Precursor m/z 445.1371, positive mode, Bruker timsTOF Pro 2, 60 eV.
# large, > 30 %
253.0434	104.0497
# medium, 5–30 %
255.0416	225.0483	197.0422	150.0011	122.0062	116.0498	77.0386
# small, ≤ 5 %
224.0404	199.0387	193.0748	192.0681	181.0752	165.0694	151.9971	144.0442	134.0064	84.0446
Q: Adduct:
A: [M+H]+
Q: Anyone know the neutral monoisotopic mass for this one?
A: 444.1290
Q: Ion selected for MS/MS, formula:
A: C21H25N4O3S2+
Q: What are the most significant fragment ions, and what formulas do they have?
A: 253.0434 C14H9N2OS+, 122.0062 C6H4NS+, 77.0386 C6H5+
Q: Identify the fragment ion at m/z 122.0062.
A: C6H4NS+
Q: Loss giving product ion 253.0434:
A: C7H16N2O2S
Q: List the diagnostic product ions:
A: 77.0386 = phenyl
Q: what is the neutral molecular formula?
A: C21H24N4O3S2
Q: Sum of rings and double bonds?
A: 12
Q: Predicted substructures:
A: amide; sulfonamide; benzene ring; piperidine; thiophene; pyrazole
Q: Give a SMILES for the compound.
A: CS(=O)(=O)N1CCC(CNC(=O)c2cn(-c3ccccc3)nc2-c2cccs2)CC1
